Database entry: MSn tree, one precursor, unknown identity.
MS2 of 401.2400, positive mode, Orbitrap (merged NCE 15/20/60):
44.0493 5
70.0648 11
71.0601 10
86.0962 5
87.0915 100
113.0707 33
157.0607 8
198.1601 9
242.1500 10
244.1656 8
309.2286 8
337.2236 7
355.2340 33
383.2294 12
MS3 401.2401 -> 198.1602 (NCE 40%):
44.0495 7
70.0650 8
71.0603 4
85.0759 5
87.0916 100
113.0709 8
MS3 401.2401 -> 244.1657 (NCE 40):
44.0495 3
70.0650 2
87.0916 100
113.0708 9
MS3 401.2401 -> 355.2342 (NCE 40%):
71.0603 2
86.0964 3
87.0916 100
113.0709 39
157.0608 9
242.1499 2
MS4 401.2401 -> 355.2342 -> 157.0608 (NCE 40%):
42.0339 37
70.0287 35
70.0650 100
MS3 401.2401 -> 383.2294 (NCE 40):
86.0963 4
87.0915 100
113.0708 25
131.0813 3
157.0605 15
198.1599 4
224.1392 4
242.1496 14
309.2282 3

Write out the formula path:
C18H33N4O6+ -(C8H13NO5)-> C10H20N3O+
C18H33N4O6+ -(C7H11NO3)-> C11H22N3O3+
C18H33N4O6+ -(CH2O2)-> C17H31N4O4+ -(C11H22N2O)-> C6H9N2O3+
C18H33N4O6+ -(H2O)-> C18H31N4O5+
Adduct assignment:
[M+H]+
Determine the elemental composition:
C18H32N4O6
Write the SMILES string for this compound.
CCC(C)C(NC(=O)N1CCN(C(=O)NC(C(=O)O)C(C)CC)CC1)C(=O)O
